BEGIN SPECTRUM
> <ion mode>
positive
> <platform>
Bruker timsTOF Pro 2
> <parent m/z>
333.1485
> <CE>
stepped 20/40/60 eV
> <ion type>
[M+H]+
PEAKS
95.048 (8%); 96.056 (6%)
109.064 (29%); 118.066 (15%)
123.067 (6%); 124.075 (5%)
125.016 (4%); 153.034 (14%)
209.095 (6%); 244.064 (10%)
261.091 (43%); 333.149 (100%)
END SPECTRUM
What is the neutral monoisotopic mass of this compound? 332.1404
Fragmentation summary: 261.091 C13H14ClN4+, 244.064 C13H11ClN3+, 118.066 C8H8N+, 109.064 C7H9O+, 95.048 C6H7O+
Any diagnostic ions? 125.016 = chlorobenzyl
Give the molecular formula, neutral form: C17H21ClN4O
Which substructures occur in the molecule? tertiary amine, benzene ring, morpholine, pyrimidine, aryl chloride
Please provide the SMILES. CC1(C)COC(c2ccccc2Cl)CN1Cc1nccc(N)n1
